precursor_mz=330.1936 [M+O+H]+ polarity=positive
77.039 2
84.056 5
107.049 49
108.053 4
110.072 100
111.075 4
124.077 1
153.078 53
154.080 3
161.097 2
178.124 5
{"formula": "C17H23N5O", "fragments": "153.078 C6H9N4O+, 110.072 C5H8N3+, 84.056 C3H6N3+", "smiles": "CN1CCN(C(C(=O)Nc2cnn(C)c2)c2ccccc2)CC1", "instrument": "Bruker timsTOF Pro 2", "collision_energy": "40 eV", "ccs": "179.5"}
